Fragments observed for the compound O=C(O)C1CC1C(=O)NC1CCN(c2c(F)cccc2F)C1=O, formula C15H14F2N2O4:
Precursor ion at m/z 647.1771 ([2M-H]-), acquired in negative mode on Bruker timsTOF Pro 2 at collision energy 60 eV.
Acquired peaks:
mz_array = { 323.0850, 128.0319, 110.0611, 231.0938, 259.0886, 138.0565, 96.0457, 187.0680, 84.0459, 146.0408, 148.0575, 192.0473, 110.0248, 150.0564, 111.0089, 136.0188, 154.0529 };
intensity_array = { 100, 99, 79, 25, 21, 14, 14, 10, 9, 8, 7, 6, 6, 4, 4, 4, 3 };
assignment = ["C15H13F2N2O4-", "C6H4F2N-", "C6H8NO-", "C13H12FN2O-", "C14H12FN2O2-", "C7H8NO2-", "C5H6NO-", "C11H8FN2-", "C4H6NO-", "C9H5FN-", "", "", "C5H4NO2-", "C8H8NO2-", "C5H3O3-", "", ""]
Collision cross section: 239.5
